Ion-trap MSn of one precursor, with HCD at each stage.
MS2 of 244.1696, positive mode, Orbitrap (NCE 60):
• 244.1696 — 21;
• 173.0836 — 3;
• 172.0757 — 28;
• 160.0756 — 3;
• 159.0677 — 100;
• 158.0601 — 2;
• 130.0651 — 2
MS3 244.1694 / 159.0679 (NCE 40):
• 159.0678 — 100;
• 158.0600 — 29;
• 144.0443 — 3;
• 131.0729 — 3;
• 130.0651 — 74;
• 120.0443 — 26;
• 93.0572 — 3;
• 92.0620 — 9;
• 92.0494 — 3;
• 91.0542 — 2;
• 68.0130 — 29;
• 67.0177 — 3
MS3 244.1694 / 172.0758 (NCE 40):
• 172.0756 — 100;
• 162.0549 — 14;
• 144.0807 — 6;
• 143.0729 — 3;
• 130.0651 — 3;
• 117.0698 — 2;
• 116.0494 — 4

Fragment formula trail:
C16H22NO+, minus C6H13 gives C10H9NO+
C16H22NO+, minus C5H12 gives C11H10NO+
Question: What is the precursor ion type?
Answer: [M+H]+
Question: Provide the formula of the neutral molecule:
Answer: C16H21NO
Question: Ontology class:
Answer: Organoheterocyclic compounds / Quinolines and derivatives
Question: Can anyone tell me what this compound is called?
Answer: 2-heptylquinolin-4(1H)-one
Question: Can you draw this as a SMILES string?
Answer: CCCCCCCc1cc(=O)c2ccccc2[nH]1
